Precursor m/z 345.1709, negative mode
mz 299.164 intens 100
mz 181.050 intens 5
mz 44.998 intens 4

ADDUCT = [M+HCOO]-
FORMULA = C19H24O3
RDBE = 8
NP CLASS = Shikimates and Phenylpropanoids > Diarylheptanoids
GROUPS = phenol; alcohol; benzene ring
SMILES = Oc1ccc(CCCCC(O)CCc2ccc(O)cc2)cc1
NAME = (+)-Centrolobol
INSTRUMENT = Orbitrap ID-X
COLLISION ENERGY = NCE 20%
